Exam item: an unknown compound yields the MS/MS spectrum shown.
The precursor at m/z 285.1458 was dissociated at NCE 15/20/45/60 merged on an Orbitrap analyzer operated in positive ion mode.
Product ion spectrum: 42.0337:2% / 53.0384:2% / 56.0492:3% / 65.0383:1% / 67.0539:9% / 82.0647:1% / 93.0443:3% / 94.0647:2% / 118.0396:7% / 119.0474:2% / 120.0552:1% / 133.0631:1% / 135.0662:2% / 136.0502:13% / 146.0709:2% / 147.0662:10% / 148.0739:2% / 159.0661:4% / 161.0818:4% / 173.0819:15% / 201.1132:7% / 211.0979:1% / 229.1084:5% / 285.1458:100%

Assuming [M+H]+, subtracting the adduct gives 285.1458 - 1.0073 = 284.1385 Da for the neutral.
Mass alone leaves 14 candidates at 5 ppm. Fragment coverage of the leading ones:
C14H16N6O -0.1 ppm, 99%
C14H24N2S2 +1.5 ppm, 23%
C11H17FN6O2 -4.1 ppm, 67%
C9H16F4N6 +4.5 ppm, 31%
C13H20N2O5 +4.6 ppm, 23%
Of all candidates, C14H16N6O explains the product ions best (-0.1 ppm, RDBE 10).
Explaining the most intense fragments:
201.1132 C11H13N4+, loss of C3H4N2O
173.0819 C9H9N4+, loss of C5H8N2O
159.0661 C8H7N4+, loss of C6H10N2O
147.0662 C7H7N4+, loss of C7H10N2O
136.0502 C6H6N3O+, loss of C8H11N3
118.0396 C6H4N3+, loss of C8H13N3O
67.0539 C5H7+, loss of C9H10N6O
Match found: C14H16N6O / Cc1noc(C2CCCN(c3ncnc4[nH]ccc34)C2)n1
